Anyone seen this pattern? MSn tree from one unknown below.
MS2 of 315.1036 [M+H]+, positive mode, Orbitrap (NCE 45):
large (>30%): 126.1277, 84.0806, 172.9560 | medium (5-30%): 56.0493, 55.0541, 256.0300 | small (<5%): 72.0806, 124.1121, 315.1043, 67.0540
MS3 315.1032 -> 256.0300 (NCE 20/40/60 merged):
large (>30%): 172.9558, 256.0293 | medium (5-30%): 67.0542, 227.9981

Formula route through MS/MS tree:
C15H21Cl2N2O+ -(C3H9N)-> C12H12Cl2NO+
1. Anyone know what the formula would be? C15H20Cl2N2O
2. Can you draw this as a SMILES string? CC(C)N1CCC(NC(=O)c2c(Cl)cccc2Cl)CC1
